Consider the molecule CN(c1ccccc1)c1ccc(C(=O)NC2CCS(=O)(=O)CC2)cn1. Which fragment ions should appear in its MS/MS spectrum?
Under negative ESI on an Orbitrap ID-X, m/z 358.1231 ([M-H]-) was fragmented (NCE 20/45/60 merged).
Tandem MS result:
intense [30-100%]: 63.9619 [O2S-] 358.1236
moderate [5-30%]: 41.9980 [CNO-] 46.9956 [CH3S-] 64.9697 [HO2S-] 94.0293 106.0657 [C7H8N-] 117.9963 [C3H4NO2S-] 158.0353 183.0919 [C12H11N2-] 214.0980 [C12H12N3O-]
faint [0-5%]: 110.0606 [C6H8NO-] 190.1233 262.1449 294.1608 [C18H20N3O-]
